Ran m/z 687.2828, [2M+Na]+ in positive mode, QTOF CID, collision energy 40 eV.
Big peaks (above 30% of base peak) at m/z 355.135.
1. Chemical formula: C14H19F3N4O2
2. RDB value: 6
